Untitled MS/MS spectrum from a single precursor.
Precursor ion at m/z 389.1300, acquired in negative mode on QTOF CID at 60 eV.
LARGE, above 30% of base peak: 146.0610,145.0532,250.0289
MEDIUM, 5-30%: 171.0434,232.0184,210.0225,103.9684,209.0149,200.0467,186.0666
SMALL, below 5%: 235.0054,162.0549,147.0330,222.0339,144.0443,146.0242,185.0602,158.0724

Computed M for [M-H]-: 389.1300 + 1.0073 = 390.1373
Candidates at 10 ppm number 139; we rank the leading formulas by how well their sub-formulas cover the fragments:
C18H22N4O4S +2.8 ppm, 100%
C17H20FN6O2P +0.9 ppm, 96%
C16H27N2O5PS -1.4 ppm, 95%
C16H16F2N8O2 +2.2 ppm, 93%
Selected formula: C18H22N4O4S (error +2.8 ppm, RDBE 10).
Here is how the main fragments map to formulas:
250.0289 C10H8N3O3S-, loss of C8H13NO
232.0184 C10H6N3O2S-, loss of C8H15NO2
210.0225 C9H8NO3S-, loss of C9H13N3O
146.0610 C9H8NO-, loss of C9H13N3O3S
Annotation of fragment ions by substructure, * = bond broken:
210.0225 *S(=O)(=O)c1ccc2c(c1)CC(=O)N2C
146.0610 *c1ccc2c(c1)CC(=O)N2C
With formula C18H22N4O4S, the structure that explains the spectrum is c1(CC2CCCCC2)nnc(NS(=O)(=O)c2ccc3c(c2)CC(=O)N3C)o1.
